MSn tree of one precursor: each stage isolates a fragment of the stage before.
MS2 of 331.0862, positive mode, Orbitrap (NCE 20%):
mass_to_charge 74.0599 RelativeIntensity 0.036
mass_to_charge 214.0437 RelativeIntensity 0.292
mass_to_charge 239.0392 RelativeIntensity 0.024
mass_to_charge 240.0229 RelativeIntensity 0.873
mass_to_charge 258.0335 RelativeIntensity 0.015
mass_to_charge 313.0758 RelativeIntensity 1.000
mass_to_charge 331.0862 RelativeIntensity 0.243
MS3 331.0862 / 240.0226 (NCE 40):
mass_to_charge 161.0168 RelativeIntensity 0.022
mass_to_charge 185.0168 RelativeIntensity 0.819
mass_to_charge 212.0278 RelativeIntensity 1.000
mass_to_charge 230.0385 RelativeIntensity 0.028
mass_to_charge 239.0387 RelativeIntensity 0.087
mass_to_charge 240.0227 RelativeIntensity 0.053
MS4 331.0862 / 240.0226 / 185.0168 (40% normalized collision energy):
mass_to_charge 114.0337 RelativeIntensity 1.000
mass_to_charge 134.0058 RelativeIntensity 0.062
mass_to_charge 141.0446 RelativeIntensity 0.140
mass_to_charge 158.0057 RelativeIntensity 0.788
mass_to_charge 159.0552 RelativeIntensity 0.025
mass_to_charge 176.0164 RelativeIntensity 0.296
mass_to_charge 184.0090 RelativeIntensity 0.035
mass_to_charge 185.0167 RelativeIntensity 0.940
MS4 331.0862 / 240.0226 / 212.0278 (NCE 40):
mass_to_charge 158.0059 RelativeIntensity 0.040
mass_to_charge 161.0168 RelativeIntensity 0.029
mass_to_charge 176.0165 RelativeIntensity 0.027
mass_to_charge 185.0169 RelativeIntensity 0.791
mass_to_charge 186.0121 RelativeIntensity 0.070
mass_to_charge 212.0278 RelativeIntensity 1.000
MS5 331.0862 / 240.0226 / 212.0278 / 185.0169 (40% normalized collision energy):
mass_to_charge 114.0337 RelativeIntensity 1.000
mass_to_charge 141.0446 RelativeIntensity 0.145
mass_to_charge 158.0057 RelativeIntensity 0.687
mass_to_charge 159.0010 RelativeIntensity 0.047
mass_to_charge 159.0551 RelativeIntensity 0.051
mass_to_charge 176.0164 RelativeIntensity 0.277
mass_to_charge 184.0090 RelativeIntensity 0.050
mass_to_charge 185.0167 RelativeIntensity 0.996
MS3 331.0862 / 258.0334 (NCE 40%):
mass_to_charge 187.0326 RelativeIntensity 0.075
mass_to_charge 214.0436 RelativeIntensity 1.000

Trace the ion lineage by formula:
C15H15N4O3S+, minus C3H9NO2 gives C12H6N3OS+, minus C2HNO gives C10H5N2S+
C15H15N4O3S+, minus C3H9NO2 gives C12H6N3OS+, minus CO gives C11H6N3S+, minus CHN gives C10H5N2S+
Q: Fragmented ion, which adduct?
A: [M+H]+
Q: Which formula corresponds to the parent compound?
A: C15H14N4O3S
Q: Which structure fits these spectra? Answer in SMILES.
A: O=C(NC(CO)CO)c1nccnc1-c1nc2ccccc2s1
